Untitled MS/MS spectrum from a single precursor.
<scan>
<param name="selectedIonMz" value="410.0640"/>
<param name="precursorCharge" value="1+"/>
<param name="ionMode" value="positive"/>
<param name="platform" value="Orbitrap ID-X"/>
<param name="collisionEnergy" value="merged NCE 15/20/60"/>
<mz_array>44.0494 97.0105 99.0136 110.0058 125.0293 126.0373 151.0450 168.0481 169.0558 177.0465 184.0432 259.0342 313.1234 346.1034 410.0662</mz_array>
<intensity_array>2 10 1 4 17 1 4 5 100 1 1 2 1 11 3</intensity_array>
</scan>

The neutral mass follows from [M+H]+ as 410.0640 - 1.0073 = 409.0567 Da.
Taking C17H16FN3O4S2 from the 117 candidates at 5 ppm (+0.2 ppm error, RDBE 11).
Annotated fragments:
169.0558 C8H11NOS+, loss of C9H6FN2O3S
168.0481 C8H10NOS+, loss of C9H7FN2O3S
151.0450 C8H9NS+, loss of C9H8FN2O4S
125.0293 C6H7NS+, loss of C11H10FN2O4S
110.0058 C5H4NS+, loss of C12H13FN2O4S
These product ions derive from O=c1[nH]ccc2cc(F)c(NS(=O)(=O)c3ccc(N4CCC(O)C4)s3)cc12, molecular formula C17H16FN3O4S2.
Classification: Organoheterocyclic compounds > Isoquinolines and derivatives > Isoquinolones and derivatives
